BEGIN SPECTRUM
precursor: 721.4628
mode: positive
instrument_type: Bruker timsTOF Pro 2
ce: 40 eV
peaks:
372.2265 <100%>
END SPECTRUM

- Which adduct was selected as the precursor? [2M+Na]+
- Write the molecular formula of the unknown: C19H31N3O3
- For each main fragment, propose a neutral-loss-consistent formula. 372.2265 C19H31N3NaO3+
